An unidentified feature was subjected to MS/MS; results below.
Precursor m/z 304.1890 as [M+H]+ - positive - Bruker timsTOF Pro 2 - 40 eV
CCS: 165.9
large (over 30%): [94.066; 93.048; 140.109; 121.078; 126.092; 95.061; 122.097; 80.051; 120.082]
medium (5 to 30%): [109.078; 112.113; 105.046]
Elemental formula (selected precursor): C14H22N7O+. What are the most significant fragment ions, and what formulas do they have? 140.109 C8H14NO+; 126.092 C7H12NO+; 121.078 C7H9N2+; 95.061 C5H7N2+; 94.066 C6H8N+. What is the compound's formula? C14H21N7O. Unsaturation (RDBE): 8. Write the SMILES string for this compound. C1(N2CCOC(C)C2)CCN(c2ccc3nnnn3n2)CC1.
